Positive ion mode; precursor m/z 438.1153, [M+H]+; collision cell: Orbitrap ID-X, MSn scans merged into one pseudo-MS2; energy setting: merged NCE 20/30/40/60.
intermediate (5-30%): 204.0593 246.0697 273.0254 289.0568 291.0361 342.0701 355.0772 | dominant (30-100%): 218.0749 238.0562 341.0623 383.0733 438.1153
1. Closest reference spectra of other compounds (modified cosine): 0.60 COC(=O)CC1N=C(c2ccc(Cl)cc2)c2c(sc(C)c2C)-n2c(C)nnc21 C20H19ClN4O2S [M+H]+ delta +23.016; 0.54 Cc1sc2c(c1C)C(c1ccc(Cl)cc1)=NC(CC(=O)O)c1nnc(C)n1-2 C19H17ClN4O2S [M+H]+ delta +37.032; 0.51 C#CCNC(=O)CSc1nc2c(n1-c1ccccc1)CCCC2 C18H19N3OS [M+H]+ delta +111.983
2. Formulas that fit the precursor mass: C22H20ClN5OS (+0.7 ppm), C20H19N7OS2 (-2.8 ppm), C21H25Cl2N3OS (-3.5 ppm), C16H22ClF2N5O3S (-4.5 ppm), C17H14F3N7O4 (+4.8 ppm); 120 CHNOPSFCl formulas within 5 ppm
3. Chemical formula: C22H20ClN5OS
4. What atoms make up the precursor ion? C22H21ClN5OS+
5. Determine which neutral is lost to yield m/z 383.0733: C3H5N
6. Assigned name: (+)-JQ1 PA
7. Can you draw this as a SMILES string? C#CCNC(=O)CC1N=C(c2ccc(Cl)cc2)c2c(sc(C)c2C)-n2c(C)nnc21
